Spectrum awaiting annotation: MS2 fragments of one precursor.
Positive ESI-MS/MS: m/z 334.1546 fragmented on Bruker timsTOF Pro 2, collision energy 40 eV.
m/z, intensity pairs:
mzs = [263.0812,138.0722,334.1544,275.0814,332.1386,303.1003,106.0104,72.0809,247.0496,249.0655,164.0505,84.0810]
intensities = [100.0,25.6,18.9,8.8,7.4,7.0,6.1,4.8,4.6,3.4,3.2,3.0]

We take [M+H]+, so the intact neutral weighs 334.1546 - 1.0073 = 333.1473 Da.
Taking C15H19F4N3O from the 46 candidates at 10 ppm (+2.7 ppm error, RDBE 6).
Key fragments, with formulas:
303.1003 C13H13F4N3O+, loss of C2H7
275.0814 C12H11F4N2O+, loss of C3H9N
263.0812 C11H11F4N2O+, loss of C4H9N
106.0104 C3H2F2NO+, loss of C12H18F2N2
72.0809 C4H10N+, loss of C11H10F4N2O
Substructures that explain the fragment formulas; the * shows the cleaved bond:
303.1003 *N1CCN(c2ccc(C(=O)NCC(F)(F)F)cc2F)CC1
Annotation: FC(F)(F)CNC(=O)c1ccc(N2CCN(CC)CC2)c(F)c1, C15H19F4N3O
